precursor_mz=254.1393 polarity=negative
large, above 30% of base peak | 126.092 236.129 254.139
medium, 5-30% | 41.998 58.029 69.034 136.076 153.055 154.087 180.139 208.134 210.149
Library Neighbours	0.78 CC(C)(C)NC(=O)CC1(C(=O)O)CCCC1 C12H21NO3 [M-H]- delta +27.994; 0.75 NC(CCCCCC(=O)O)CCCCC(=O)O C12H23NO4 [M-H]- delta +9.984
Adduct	[M-H]-
Formula	C13H21NO4
Diagnostic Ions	41.998 = cyanate
Rdbe	4
Smiles	O=C(O)C1CCCC(C(=O)NCC2(CO)CC2)C1
Instrument	Orbitrap ID-X
Collision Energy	merged NCE 20/30/60
